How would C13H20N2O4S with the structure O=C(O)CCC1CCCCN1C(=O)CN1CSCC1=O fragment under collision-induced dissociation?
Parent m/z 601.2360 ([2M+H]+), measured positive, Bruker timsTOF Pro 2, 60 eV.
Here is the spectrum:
<pre>
88.022 21.6% [C3H6NS+]
116.016 100.0% [C4H6NOS+]
140.108 50.1% [C8H14NO+]
144.012 84.3% [C5H6NO2S+]
158.118 67.3% [C8H16NO2+]
</pre>
Ion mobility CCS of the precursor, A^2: 222.0
